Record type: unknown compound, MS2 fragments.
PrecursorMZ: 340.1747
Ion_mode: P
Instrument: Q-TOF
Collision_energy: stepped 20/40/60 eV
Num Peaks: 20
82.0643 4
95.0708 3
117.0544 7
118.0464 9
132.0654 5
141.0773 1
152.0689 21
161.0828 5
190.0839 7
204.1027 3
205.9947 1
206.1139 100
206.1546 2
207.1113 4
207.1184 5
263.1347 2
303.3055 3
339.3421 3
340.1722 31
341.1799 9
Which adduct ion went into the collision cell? [M+H]+
Provide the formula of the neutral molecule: C16H20F3N5
Structure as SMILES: FC(F)(F)C1CCN(C2CC(Nc3ncnc4[nH]ccc34)C2)CC1
